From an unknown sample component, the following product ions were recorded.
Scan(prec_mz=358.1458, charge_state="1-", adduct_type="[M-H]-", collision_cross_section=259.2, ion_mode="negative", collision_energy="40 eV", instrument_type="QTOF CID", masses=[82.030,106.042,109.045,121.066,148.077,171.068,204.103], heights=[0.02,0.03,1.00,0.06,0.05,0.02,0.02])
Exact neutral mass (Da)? 359.1533. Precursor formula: C20H21FNO4-. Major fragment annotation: 148.077 C9H10NO-, 121.066 C8H9O-, 109.045 C7H6F-, 106.042 C7H6O-. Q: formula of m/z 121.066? C8H9O-. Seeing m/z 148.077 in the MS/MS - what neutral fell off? C11H11FO3. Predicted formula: C20H22FNO4. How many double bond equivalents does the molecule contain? 10. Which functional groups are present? carboxylic acid; alcohol; methoxy; tertiary amine; benzene ring; pyrrolidine; aryl fluoride. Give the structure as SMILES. COc1cccc(C(C(=O)O)N2CCC(O)(Cc3ccc(F)cc3)C2)c1. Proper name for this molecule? 2-{3-[(4-fluorophenyl)methyl]-3-hydroxypyrrolidin-1-yl}-2-(3-methoxyphenyl)acetic acid.
